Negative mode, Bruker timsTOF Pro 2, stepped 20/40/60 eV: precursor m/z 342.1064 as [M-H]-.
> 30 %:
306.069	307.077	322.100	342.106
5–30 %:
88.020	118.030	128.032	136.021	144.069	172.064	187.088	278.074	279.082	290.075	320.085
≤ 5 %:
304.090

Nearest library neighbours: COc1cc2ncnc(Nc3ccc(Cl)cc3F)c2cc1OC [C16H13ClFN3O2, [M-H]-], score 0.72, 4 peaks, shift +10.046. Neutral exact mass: 343.1132. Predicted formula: C18H15F2N3O2. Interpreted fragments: 322.100 C18H13FN3O2-, 307.077 C17H10FN3O2-, 306.069 C17H9FN3O2-, 172.064 C10H8N2O-, 128.032 C6H4F2N-. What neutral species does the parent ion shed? FH (hydrogen fluoride) to 322.100. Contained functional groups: amide; methoxy; benzene ring; imidazole; aryl fluoride. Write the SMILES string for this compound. c1ccc(OC)cc1-c1nc(C(=O)Nc2ccc(F)cc2F)c(C)[nH]1. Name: N-(2,4-difluorophenyl)-2-(3-methoxyphenyl)-5-methyl-1H-imidazole-4-carboxamide.
